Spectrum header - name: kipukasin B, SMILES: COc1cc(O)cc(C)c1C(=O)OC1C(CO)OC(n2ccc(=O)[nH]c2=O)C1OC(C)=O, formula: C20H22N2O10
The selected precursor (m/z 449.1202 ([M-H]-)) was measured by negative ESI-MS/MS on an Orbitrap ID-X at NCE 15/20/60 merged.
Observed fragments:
(41.998,5) CNO-
(111.020,53) C4H3N2O2-
(122.037,50) C7H6O2-
(137.061,44) C8H9O2-
(181.050,100) C9H9O4-
(346.091,3)
(389.097,13) C18H17N2O8-
(407.107,21) C18H19N2O9-
(449.118,5) C20H21N2O10-
